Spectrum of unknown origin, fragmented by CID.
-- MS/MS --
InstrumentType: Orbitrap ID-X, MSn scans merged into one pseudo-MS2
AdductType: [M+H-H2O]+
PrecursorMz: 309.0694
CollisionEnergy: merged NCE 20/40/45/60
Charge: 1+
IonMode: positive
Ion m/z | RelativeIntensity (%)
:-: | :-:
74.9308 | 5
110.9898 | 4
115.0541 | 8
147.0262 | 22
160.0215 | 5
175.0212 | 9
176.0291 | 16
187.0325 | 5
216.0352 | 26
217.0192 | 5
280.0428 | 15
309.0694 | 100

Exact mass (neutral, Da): 326.0725
Any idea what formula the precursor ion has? C17H13N2O2S+
Peak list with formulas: 176.0291 C10H8OS+, 175.0212 C10H7OS+, 160.0215 C9H6NS+, 147.0262 C9H7S+, 110.9898 C5H3OS+
What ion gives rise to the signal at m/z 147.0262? C9H7S+
Which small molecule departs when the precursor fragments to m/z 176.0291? C7H5N2O
Q: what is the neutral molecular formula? C17H14N2O3S
Degree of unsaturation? 12
Identify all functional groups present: alcohol, benzene ring, furan, thiophene
Translate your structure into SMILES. OC(CNc1nc2ccccc2o1)c1ccc(-c2ccco2)s1
